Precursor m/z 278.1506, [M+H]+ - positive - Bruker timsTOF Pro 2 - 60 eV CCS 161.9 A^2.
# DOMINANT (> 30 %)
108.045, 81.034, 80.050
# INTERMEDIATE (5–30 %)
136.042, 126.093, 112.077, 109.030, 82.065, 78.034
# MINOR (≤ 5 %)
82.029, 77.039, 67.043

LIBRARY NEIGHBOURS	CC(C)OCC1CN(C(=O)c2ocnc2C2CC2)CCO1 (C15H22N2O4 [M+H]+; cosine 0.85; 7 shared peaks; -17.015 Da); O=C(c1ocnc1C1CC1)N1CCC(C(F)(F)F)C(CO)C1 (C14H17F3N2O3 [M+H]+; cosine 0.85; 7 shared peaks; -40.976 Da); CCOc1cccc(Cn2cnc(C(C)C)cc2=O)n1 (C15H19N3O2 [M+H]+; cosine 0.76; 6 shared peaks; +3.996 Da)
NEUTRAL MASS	277.1426
FORMULA	C14H19N3O3
GROUPS	amide, tertiary amine, morpholine, pyrrolidine
SMILES	CN1CCOC2CN(C(=O)c3ocnc3C3CC3)CC21
